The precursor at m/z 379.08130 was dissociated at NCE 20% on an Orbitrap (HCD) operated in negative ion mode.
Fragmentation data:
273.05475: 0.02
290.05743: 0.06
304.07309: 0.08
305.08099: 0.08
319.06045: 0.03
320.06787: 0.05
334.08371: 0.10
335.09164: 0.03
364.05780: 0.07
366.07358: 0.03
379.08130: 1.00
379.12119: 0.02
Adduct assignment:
[M-H]-
Formula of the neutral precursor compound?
C21H16O7
What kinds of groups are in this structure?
lactone; phenol; methoxy; benzene ring
Library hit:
Diphyllin
Deduced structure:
COc1cc2c(O)c3c(c(-c4ccc5c(c4)OCO5)c2cc1OC)C(=O)OC3
